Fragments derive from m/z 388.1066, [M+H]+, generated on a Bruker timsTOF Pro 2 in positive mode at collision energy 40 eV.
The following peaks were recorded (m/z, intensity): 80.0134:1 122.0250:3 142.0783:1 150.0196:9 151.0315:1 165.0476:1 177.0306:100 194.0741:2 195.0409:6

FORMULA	C19H18ClN3O4
SMILES	c1(C)oc2nc[nH]c(=O)c2c1C(=O)N1CC(CO)C(c2ccc(Cl)cc2)C1
